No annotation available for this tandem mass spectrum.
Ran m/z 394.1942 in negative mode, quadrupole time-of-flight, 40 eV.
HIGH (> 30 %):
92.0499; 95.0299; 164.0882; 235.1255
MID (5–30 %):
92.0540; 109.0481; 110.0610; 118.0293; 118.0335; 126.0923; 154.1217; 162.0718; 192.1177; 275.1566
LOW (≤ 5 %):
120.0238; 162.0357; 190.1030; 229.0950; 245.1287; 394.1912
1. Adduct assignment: [M-H]-
2. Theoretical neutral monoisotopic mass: 395.2009
3. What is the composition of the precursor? C23H25FN3O2-
4. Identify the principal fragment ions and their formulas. 235.1255 C13H16FN2O-; 164.0882 C10H11FN-; 95.0299 C6H4F-
5. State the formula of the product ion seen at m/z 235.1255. C13H16FN2O-
6. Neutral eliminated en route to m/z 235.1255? C10H9NO
7. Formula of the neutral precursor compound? C23H26FN3O2
8. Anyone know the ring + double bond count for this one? 12
9. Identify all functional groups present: amide; urea; benzene ring; piperidine; aryl fluoride
10. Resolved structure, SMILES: O=C(Nc1ccccc1)N1CCC(C(=O)N(Cc2ccc(F)cc2)C2CC2)CC1
